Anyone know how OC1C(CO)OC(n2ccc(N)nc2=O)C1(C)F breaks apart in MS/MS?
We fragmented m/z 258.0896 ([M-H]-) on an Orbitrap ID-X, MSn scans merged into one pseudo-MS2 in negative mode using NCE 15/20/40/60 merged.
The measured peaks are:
Dominant [30-100%]: 238.0827 [C10H12N3O4-]; 41.9982 [CNO-]
Intermediate [5-30%]: 195.0770 [C9H11N2O3-]; 147.0562; 177.0666 [C9H9N2O2-]; 105.0456
Minor [0-5%]: 135.0562 [C7H7N2O-]; 59.0137 [C2H3O2-]
